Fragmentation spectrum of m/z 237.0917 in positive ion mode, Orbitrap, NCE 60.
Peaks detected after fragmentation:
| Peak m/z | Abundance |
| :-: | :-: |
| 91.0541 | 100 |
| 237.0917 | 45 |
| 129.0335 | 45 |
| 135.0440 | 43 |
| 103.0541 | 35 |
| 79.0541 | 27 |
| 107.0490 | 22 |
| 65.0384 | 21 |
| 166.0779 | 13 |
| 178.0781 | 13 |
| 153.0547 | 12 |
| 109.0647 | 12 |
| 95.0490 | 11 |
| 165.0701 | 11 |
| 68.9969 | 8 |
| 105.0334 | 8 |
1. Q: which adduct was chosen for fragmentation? [M+H]+
2. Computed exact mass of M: 236.0837
3. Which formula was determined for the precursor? C16H13O2+
4. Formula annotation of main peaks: 178.0781 C14H10+; 129.0335 C9H5O+; 103.0541 C8H7+; 79.0541 C6H7+
5. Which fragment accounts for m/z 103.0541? C8H7+
6. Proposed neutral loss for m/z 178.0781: C2H3O2
7. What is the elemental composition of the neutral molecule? C16H12O2
8. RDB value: 11
9. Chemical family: Flavones
10. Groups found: benzene ring
11. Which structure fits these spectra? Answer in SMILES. c1(-c2cc(=O)c3cc(C)ccc3o2)ccccc1
12. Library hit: 6-Methylflavone
